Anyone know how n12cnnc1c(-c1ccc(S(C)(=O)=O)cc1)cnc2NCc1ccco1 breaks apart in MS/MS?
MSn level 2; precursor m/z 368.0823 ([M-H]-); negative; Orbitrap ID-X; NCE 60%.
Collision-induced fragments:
TALL, over 30%:
142.0533 158.0481 221.0383
MEDIUM, 5 to 30%:
169.0404 194.0591 209.0701 260.0363 289.0960
